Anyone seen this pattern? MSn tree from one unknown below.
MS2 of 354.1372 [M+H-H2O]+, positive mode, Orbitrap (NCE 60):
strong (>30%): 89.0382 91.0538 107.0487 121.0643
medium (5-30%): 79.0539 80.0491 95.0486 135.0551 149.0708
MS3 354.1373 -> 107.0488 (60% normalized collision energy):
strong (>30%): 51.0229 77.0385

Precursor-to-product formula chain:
C17H24NO5S+ -(C10H17NO4S)-> C7H7O+
formula: C17H25NO6S
smiles: COCc1cccc(S(=O)(=O)N2CCC(O)(C(C)(C)C(=O)O)CC2)c1
